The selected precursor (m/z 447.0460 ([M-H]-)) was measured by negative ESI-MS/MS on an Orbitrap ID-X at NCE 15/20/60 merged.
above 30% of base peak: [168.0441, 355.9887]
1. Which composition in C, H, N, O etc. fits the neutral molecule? C22H17BrN4O2
2. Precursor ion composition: C22H16BrN4O2-
3. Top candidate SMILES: O=c1[nH]ncc(NN=Cc2c(OCc3ccccc3)ccc3ccccc23)c1Br
